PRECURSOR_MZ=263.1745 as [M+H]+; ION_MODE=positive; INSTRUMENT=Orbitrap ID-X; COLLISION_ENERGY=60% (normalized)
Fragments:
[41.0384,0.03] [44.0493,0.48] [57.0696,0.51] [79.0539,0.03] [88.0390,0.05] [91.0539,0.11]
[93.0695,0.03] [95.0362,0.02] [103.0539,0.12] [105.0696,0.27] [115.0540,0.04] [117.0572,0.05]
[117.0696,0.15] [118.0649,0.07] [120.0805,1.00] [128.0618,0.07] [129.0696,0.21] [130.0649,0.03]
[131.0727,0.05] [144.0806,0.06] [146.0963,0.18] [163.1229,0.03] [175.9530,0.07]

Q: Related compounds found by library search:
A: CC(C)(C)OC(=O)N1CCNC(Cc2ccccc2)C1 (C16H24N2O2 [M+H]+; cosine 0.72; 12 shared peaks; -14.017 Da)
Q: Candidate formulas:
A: C10H23ClN6 (-0.2 ppm), C8H19FN8O (+2.4 ppm), C15H22N2O2 (-3.4 ppm)
Q: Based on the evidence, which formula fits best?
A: C15H22N2O2
Q: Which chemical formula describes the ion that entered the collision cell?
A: C15H23N2O2+
Q: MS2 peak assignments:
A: 146.0963 C10H12N+, 129.0696 C10H9+, 120.0805 C8H10N+, 117.0696 C9H9+, 105.0696 C8H9+, 103.0539 C8H7+, 57.0696 C4H9+, 44.0493 C2H6N+
